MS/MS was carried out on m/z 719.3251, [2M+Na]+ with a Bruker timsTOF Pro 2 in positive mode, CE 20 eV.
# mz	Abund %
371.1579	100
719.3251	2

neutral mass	348.1685
formula	C18H24N2O5
fragments	371.1579 C18H24N2NaO5+
